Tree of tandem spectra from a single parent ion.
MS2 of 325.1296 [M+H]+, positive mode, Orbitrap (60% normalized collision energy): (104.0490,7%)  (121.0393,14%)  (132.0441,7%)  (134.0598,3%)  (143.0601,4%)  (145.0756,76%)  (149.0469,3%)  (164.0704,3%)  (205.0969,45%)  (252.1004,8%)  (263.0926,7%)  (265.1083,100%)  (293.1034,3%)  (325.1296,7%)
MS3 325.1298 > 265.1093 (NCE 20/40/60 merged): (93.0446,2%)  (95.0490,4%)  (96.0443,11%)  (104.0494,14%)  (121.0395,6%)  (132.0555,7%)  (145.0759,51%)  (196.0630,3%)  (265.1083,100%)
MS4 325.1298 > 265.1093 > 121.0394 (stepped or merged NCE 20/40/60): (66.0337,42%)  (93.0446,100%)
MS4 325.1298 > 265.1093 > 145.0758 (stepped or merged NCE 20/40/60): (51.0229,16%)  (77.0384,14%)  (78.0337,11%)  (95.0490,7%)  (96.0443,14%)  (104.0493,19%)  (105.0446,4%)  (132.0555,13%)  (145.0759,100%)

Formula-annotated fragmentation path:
C17H17N4O3+ -(C2H4O2)-> C15H13N4O+
{"formula": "C17H16N4O3", "smiles": "COCC(=O)Nc1ccc(-n2c(C)nc3ncccc3c2=O)cc1"}
